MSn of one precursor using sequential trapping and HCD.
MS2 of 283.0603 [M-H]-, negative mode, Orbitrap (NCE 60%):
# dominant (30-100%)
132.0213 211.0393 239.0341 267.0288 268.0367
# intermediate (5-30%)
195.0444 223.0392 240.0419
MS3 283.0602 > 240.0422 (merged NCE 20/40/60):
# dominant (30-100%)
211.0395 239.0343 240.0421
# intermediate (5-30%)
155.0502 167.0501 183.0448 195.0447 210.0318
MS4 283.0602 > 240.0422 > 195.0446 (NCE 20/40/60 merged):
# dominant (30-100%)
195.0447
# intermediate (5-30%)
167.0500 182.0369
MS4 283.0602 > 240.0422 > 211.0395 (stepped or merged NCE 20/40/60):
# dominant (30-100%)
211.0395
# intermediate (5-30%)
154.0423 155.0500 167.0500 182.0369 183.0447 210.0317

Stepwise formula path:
C16H11O5- -(C2H3O)-> C14H8O4- -(CHO2)-> C13H7O2-
C16H11O5- -(C2H3O)-> C14H8O4- -(CHO)-> C13H7O3-
What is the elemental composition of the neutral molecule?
C16H12O5
Class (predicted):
Isoflavonoids / O-methylated isoflavonoids
What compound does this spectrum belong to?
biochanin A
SMILES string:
COc1ccc(-c2coc3cc(O)cc(O)c3c2=O)cc1
